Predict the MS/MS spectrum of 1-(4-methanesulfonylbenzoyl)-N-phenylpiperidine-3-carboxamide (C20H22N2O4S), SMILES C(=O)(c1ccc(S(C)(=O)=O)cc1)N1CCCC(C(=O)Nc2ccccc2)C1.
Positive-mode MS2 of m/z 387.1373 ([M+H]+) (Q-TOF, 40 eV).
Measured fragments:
# Abundant (>30%)
183.0116
# Less abundant (5-30%)
121.0288 / 185.0082 / 212.0380 / 266.0852
# Low abundance (<5%)
94.0657 / 134.0605
